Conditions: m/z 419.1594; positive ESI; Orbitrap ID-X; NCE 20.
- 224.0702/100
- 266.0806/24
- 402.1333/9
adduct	[M+NH4]+
formula	C24H19NO5
class	Phenol esters
smiles	O(C(C)=O)c1ccc(C2(c3ccc(OC(C)=O)cc3)C(=O)Nc3ccccc32)cc1
name	Oxyphenisatin acetate
